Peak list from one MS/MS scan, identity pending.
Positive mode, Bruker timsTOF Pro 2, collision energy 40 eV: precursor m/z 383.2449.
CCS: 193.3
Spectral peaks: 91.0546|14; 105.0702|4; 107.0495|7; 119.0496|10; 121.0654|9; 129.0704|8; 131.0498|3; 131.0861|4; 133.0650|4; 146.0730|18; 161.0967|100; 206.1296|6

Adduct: [M+H]+
Formula: C22H30N4O2
Groups: methoxy, urea, benzene ring, imidazole
Smiles: COc1ccc(C(NC(=O)N2CCc3c(nc(C(C)C)n3C)C2)C2CC2)cc1
